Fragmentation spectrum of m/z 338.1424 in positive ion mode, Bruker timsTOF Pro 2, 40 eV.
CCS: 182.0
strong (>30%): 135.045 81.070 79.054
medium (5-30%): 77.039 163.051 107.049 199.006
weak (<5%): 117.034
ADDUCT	[M+H]+
NEUTRAL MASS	337.1348
PRECURSOR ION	C17H24NO4S+
FRAGMENTS	135.045 C8H7O2+, 81.070 C6H9+, 79.054 C6H7+
DIAGNOSTIC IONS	77.039 = phenyl
FORMULA	C17H23NO4S
RDBE	7
GROUPS	ester, sulfonamide, benzene ring
NAME	propan-2-yl 5-{[(cyclopent-2-en-1-yl)methyl]sulfamoyl}-2-methylbenzoate
SMILES	Cc1ccc(S(=O)(=O)NCC2C=CCC2)cc1C(=O)OC(C)C
